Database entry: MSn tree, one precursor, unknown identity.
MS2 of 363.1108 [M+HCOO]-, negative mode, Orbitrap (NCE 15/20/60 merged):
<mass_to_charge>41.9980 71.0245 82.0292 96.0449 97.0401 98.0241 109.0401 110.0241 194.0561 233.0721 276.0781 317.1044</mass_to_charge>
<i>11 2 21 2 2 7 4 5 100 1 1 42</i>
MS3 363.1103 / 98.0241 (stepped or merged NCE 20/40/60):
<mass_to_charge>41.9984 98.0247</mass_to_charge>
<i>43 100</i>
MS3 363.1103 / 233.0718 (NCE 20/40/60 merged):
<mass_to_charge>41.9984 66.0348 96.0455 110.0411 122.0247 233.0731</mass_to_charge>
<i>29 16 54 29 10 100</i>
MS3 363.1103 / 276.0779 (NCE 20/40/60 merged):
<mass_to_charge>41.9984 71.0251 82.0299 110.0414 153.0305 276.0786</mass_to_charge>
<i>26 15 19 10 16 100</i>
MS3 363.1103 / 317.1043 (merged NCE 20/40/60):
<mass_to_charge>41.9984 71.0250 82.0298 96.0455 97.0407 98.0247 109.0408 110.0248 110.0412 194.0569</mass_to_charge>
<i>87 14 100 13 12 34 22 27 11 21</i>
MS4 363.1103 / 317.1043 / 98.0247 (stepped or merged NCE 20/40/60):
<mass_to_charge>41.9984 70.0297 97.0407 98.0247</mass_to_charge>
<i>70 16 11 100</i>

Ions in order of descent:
C16H16FN4O5-, minus C12H12FN3O3 gives C4H4NO2-
C16H16FN4O5-, minus CH2O2 gives C15H14FN4O3-, minus C11H10FN3O gives C4H4NO2-
FORMULA: C15H15FN4O3
SMILES: Cc1noc(CNC(=O)C2CC(=O)N(c3ccc(F)cc3)C2)n1
